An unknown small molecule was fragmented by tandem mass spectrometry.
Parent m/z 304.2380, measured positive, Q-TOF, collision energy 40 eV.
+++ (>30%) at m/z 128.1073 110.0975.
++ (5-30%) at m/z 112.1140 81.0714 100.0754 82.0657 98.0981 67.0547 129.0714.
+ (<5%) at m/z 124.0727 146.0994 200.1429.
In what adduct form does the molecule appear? [M+H]+
Determine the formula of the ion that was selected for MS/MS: C18H30N3O+
Fragment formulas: 128.1073 C7H14NO+, 112.1140 C7H14N+, 110.0975 C7H12N+, 100.0754 C5H10NO+, 81.0714 C6H9+
Elemental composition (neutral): C18H29N3O
Can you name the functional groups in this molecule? alcohol, primary amine, secondary amine, tertiary amine, benzene ring, pyrrolidine
Structure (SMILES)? NCC1CN(CC2(O)CCCNCC2)CC1c1ccccc1
